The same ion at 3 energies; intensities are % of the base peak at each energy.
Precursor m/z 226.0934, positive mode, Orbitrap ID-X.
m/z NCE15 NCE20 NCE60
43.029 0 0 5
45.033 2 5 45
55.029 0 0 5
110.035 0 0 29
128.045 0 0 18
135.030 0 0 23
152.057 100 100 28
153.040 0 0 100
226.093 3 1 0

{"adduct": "[M+H]+", "formula": "C8H11N5O3", "class": "Imidazopyrimidines / Purines and purine derivatives", "np_class": "Alkaloids > Pseudoalkaloids", "smiles": "Nc1nc(=O)c2ncn(COCCO)c2[nH]1", "name": "acyclovir", "reported_from": "Epicoccum nigrum"}
